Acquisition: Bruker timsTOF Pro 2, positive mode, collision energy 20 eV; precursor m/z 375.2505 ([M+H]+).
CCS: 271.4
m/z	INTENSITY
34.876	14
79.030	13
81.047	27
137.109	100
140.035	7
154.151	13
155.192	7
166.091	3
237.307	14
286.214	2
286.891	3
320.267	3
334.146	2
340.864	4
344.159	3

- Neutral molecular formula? C19H30N6O2
- Annotated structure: Cc1noc(C)c1CNC(=O)N1CCN(Cc2cnn(C(C)(C)C)c2)CC1
